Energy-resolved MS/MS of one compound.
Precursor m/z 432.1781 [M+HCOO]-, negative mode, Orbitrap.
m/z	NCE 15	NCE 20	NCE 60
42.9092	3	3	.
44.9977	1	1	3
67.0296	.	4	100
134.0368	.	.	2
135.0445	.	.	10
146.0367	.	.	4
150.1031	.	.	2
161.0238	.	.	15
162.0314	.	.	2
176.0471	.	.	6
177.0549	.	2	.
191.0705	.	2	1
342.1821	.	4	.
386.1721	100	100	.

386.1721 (C20H24N3O5-) dominates at low energy and 67.0296 (C3H3N2-) at high energy.
Determine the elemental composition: C20H25N3O5. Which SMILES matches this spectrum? COc1cccc(CCC(=O)N2CCC(n3cc(C(=O)O)cn3)CC2)c1OC.
